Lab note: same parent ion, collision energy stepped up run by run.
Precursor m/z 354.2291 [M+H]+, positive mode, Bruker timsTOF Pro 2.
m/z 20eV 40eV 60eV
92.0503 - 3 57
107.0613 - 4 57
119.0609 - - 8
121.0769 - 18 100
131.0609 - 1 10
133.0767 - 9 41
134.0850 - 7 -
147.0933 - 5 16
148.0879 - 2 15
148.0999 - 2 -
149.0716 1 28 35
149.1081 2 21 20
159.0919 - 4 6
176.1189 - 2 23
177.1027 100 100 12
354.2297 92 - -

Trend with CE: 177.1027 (C10H13N2O+) dominant early, 121.0769 (C7H9N2+) dominant late.
{"fragments": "177.1027 C10H13N2O+; 176.1189 C10H14N3+; 149.1081 C9H13N2+; 149.0716 C8H9N2O+; 148.0879 C8H10N3+; 147.0933 C9H11N2+; 133.0767 C8H9N2+; 121.0769 C7H9N2+", "formula": "C20H27N5O", "name": "N-{[2-(morpholin-4-yl)pyridin-3-yl]methyl}-1-(pyridin-4-yl)piperidin-4-amine", "smiles": "c1cnc(N2CCOCC2)c(CNC2CCN(c3ccncc3)CC2)c1"}
